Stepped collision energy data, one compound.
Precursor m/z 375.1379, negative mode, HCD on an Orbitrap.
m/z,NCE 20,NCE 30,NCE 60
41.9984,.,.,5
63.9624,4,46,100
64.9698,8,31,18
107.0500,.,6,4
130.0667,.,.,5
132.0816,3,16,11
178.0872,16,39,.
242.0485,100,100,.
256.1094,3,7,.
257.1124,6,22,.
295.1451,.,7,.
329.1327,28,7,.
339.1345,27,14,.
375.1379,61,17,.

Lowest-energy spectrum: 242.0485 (C10H12NO4S-) on top. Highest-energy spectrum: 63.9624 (O2S-) on top.
{"adduct": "[M-H]-", "fragments": "329.1327 C18H21N2O2S-, 242.0485 C10H12NO4S-, 178.0872 C10H12NO2-, 132.0816 C9H10N-, 64.9698 HO2S-, 63.9624 O2S-", "formula": "C19H24N2O4S", "smiles": "O=C(NCC(=O)N1CCCc2ccccc21)C1CC12CCS(=O)(=O)CC2"}
